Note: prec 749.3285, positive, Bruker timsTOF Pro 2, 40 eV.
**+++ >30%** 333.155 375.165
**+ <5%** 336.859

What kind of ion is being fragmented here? [2M+H]+
Note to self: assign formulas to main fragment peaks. 333.155 C16H21N4O4+
Identify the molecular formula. C18H22N4O5
Suggested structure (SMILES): CC(=O)N(CC(=O)O)CC1CN(C(=O)Cc2cnn3ccccc23)CCO1
